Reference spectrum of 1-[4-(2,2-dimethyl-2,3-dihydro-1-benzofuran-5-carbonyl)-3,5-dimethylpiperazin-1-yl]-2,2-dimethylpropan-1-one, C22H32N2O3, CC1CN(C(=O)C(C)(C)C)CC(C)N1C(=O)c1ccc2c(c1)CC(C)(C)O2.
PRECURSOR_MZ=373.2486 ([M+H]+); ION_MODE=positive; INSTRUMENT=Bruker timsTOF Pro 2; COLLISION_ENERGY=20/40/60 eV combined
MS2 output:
91.055 (4, C7H7+), 133.029 (7, C8H5O2+), 175.076 (100, C11H11O2+)
